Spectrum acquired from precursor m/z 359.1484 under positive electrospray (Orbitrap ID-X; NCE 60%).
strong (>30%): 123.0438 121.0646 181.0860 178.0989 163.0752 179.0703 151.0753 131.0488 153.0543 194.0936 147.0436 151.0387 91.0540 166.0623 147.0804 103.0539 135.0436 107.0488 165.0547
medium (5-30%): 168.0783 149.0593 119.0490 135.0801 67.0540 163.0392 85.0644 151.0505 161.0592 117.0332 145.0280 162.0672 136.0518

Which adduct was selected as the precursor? [M+H-H2O]+
Formula: C20H24O7
Enter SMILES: COc1cc(C(=O)O)ccc1OC(C)Cc1cc(OC)c(OC)c(OC)c1
